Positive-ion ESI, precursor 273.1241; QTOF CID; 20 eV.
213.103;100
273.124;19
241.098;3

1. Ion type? [M+H]+
2. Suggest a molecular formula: C15H16N2O3
3. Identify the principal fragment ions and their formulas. 241.098 C14H13N2O2+, 213.103 C13H13N2O+
4. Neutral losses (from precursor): CH4O (methanol) to 241.098
5. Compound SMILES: COC(C(=O)Nc1cnccc1CO)c1ccccc1
